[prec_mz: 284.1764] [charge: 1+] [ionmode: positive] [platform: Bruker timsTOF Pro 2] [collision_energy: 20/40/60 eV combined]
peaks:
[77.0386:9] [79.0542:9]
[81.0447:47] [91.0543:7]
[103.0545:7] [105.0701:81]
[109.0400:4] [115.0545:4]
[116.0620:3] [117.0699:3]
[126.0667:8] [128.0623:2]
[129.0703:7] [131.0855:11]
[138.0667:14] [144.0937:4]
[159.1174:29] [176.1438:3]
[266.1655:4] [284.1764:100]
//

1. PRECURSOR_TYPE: [M+H]+
2. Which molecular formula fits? C17H21N3O
3. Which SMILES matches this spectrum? Cc1ccc(CC2CCCN2C(=O)Cn2cccn2)cc1
